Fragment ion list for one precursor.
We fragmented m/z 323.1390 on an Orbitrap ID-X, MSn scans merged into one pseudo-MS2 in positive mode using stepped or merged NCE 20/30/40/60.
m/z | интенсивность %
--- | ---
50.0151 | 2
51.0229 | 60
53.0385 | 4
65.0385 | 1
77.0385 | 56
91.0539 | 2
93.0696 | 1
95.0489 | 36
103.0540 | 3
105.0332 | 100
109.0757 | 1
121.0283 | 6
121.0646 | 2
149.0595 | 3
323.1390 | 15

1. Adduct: [M+H]+
2. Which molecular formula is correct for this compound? C19H18N2O3
3. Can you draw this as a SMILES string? N#CCCN(CC1COc2ccccc2O1)C(=O)c1ccccc1
4. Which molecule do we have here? N-(2-cyanoethyl)-N-(2,3-dihydro-1,4-benzodioxin-2-ylmethyl)benzamide
